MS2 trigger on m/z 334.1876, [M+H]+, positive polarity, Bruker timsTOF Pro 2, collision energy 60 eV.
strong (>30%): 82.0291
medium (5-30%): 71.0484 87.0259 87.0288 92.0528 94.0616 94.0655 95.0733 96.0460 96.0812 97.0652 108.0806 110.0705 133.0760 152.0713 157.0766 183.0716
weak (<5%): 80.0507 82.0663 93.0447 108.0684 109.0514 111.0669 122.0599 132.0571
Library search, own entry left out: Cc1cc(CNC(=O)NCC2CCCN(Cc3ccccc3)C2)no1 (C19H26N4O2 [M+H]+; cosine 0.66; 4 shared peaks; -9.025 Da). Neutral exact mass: 333.1801. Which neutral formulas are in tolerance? C16H23N5O3 (+0.7 ppm), C16H23F4N3 (-7.5 ppm), C14H22F3N5O (+8.0 ppm), C13H27N5O3S (-9.4 ppm); 21 CHNOPSFCl formulas within 10 ppm. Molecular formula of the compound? C16H23N5O3. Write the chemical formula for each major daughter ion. 152.0713 C8H10NO2+, 133.0760 C8H9N2+, 110.0705 C5H8N3+, 108.0806 C7H10N+, 96.0812 C6H10N+, 95.0733 C6H9N+, 94.0655 C6H8N+, 82.0291 C4H4NO+. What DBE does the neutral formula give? 8. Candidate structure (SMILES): COC1CN(C(=O)c2c(C)noc2C(C)C)CC1c1cn(C)nn1.
